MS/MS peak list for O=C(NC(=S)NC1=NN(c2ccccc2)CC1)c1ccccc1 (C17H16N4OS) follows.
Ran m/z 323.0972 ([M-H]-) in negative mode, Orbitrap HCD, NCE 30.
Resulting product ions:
质荷比|相对强度
41.9980|76
57.9751|124
120.0449|1000
145.0401|312
160.0875|39
185.0827|50
264.1139|48
323.0973|219
